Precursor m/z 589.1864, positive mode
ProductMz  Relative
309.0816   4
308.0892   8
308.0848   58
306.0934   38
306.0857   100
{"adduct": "[2M+Na]+", "neutral_mass": "283.0975", "formula": "C14H18ClNO3", "instrument": "Bruker timsTOF Pro 2", "collision_energy": "40 eV", "ccs": "230.2"}
